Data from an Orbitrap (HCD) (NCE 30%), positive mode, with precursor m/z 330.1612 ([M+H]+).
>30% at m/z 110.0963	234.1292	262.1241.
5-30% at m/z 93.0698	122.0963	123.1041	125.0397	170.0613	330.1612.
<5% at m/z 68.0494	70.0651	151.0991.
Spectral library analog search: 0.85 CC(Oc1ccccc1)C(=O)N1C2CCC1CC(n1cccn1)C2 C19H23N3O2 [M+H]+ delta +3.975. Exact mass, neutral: 329.1540. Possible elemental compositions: C18H20FN3O2 (-0.1 ppm), C10H22ClF2N7O (-1.0 ppm), C20H24ClNO (-2.2 ppm), C21H19N3O (+3.4 ppm); 20 CHNOPSFCl formulas within 5 ppm. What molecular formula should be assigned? C18H20FN3O2. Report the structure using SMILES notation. O=C(COc1ccccc1F)N1C2CCC1CC(n1cccn1)C2.
